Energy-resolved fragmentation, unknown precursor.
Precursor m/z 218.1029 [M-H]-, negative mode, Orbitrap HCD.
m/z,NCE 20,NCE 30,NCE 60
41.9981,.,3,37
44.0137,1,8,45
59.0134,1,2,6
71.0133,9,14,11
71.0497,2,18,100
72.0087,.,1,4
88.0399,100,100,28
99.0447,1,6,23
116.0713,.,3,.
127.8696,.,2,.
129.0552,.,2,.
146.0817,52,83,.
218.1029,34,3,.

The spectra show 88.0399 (C3H6NO2-) as the strongest signal at low energy, with 71.0497 (C4H7O-) taking its place at high energy.
{"fragments": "146.0817 C6H12NO3-; 99.0447 C5H7O2-; 88.0399 C3H6NO2-; 71.0497 C4H7O-; 71.0133 C3H3O2-; 44.0137 CH2NO-; 41.9981 CNO-", "formula": "C9H17NO5", "smiles": "CC(C)(CO)C(O)C(=O)NCCC(=O)O", "name": "pantothenic acid", "reported_from": "Caenorhabditis elegans"}
